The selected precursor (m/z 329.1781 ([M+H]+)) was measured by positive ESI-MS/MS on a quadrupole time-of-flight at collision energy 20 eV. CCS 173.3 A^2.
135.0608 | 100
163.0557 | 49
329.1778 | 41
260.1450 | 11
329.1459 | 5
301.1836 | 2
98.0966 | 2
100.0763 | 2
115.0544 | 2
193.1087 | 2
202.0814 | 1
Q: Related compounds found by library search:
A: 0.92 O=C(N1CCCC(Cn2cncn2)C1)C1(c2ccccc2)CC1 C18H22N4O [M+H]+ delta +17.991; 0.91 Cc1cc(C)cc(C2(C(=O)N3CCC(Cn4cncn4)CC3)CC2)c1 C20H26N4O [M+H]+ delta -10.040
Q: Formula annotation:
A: C18H21FN4O
Q: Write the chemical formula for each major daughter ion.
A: 260.1450 C16H19FNO+, 163.0557 C10H8FO+, 135.0608 C9H8F+
Q: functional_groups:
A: amide; benzene ring; piperidine; aryl fluoride
Q: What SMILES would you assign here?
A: O=C(N1CCC(Cn2cncn2)CC1)C1(c2ccccc2F)CC1
